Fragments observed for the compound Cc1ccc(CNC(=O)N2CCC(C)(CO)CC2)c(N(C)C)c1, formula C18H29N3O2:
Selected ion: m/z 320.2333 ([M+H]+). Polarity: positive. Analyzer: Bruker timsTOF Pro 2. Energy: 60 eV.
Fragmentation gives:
+++ [30-100%]: [105.071	132.082	133.089	148.113]
++ [5-30%]: [77.040	79.055	91.055	103.055	117.058	118.066	120.082	121.090	136.113]
+ [0-5%]: [107.086	119.087	120.094]
